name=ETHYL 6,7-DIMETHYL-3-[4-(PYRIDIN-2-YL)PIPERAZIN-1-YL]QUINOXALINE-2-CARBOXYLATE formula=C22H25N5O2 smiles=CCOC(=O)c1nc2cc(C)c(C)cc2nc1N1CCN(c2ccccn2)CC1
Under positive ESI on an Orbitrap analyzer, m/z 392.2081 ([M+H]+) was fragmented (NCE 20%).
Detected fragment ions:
**s over 30%** 392.2073	346.1655	272.1391
**m 5 to 30%** 121.0756
**w up to 5%** 252.1126	328.1550	119.0598	240.1127
